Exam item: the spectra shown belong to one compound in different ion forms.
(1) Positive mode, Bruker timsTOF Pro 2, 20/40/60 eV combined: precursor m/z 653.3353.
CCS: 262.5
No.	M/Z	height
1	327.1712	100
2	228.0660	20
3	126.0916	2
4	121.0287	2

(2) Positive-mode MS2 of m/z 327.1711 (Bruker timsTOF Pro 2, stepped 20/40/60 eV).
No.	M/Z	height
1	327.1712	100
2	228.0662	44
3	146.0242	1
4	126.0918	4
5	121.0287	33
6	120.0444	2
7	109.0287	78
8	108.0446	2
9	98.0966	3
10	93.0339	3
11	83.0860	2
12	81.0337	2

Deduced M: 326.1640 from 653.3353 as [2M+H]+; 326.1638 from 327.1711 as [M+H]+.
{"formula": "C19H22N2O3", "fragments": "from the [2M+H]+ precursor, 327.1712 C19H23N2O3+; 228.0660 C13H10NO3+", "smiles": "Cc1ccoc1C(=O)Nc1ccc(C(=O)N2CCCCCC2)cc1"}
